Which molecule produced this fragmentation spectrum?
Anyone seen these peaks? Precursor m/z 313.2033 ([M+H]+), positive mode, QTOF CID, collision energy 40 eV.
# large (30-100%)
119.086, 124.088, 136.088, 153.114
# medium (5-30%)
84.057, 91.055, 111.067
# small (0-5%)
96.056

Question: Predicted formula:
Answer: C18H24N4O
Question: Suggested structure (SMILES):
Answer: CC(C)(CC(=O)NCCc1nncn1C1CC1)c1ccccc1
